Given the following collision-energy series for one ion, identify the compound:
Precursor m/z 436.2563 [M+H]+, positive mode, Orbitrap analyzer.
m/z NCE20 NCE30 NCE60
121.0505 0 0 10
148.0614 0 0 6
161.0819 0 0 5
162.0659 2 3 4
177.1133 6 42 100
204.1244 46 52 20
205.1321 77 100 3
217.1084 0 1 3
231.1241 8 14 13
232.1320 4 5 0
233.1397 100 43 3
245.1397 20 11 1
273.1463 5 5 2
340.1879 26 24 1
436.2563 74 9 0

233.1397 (C12H17N4O+) dominates at low energy and 177.1133 (C9H13N4+) at high energy.
Which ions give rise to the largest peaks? 245.1397 C13H17N4O+; 233.1397 C12H17N4O+; 231.1241 C12H15N4O+; 205.1321 C10H15N5+; 204.1244 C10H14N5+; 177.1133 C9H13N4+
Identify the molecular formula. C22H29N9O
Structure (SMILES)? CN(C(=O)c1ccc(N2CCCC2)nn1)C1CN(c2ccc3nnc(C(C)(C)C)n3n2)C1
